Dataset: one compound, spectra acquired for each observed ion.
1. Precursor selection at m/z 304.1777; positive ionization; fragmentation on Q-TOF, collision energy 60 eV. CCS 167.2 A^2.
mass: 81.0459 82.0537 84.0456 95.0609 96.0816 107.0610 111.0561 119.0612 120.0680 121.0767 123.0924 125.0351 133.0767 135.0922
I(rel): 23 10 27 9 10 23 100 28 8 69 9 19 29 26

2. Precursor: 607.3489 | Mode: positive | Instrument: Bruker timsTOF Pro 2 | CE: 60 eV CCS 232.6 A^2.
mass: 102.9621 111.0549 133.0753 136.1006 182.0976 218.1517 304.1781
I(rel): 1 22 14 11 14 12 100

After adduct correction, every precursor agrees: 303.1704 from 304.1777 as [M+H]+; 303.1708 from 607.3489 as [2M+H]+.
Elemental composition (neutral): C15H21N5O2
Identify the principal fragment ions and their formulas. from the [M+H]+ precursor, 133.0767 C8H9N2+; 121.0767 C7H9N2+; 119.0612 C7H7N2+; 111.0561 C5H7N2O+; 84.0456 C4H6NO+
Proposed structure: Cc1cc(NC(=O)CN(C)CC2CCc3nccn3C2)no1
